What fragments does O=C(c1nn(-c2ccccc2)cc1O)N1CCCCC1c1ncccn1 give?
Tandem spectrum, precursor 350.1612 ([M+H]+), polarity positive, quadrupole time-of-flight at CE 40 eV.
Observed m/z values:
**dominant [> 30 %]** 164.1191 [C9H14N3+] / 187.0512 [C10H7N2O2+]
**intermediate [5–30 %]** 81.0452 [C4H5N2+] / 84.0811 [C5H10N+]
**minor [≤ 5 %]** 104.0502 [C7H6N+]
